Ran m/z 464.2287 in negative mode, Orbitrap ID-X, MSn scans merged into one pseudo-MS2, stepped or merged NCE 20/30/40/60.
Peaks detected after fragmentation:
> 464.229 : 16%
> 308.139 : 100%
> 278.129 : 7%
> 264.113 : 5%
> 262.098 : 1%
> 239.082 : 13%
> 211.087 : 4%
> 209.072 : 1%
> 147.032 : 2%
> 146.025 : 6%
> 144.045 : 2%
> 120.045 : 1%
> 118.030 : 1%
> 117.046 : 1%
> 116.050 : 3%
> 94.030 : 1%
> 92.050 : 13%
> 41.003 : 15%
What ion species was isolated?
[M-H]-
Which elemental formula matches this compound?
C25H31N5O4
Which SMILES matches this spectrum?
O=C(NCCN1CCOCC1)Nc1ccc(C(=O)C=Cc2cccc(N3CCOCC3)n2)cc1
